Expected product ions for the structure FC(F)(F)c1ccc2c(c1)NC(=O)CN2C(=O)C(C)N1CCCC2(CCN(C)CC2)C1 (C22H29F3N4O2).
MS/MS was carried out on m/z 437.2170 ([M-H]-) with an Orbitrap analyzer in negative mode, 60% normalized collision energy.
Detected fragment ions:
41.9982 33
167.0427 36
185.0333 118
188.1075 74
195.0376 115
201.0283 233
213.0283 999
214.0360 472
215.0438 116
242.0311 118
437.2172 31
